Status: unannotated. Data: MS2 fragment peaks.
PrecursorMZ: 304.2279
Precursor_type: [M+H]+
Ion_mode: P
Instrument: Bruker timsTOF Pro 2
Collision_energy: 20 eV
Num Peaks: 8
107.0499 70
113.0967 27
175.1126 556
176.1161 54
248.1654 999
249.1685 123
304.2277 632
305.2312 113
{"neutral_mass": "303.2198", "fragments": "248.1654 C15H22NO2+, 175.1126 C12H15O+, 107.0499 C7H7O+", "formula": "C19H29NO2", "rdbe": "6", "smiles": "O(c1cccc(CNC2CCOC(C)(C)C2)c1)C1CCCC1"}
